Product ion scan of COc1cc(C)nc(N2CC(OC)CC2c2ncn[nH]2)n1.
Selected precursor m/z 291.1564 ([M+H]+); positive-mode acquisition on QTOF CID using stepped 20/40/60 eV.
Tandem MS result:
strong (>30%): 291.157 [C13H19N6O2+]
medium (5-30%): 164.083 [C8H10N3O+] 190.099 [C10H12N3O+] 222.125 [C11H16N3O2+] 107.061 [C6H7N2+] 196.109 [C9H14N3O2+] 120.057 [C6H6N3+]
CCS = 163.1
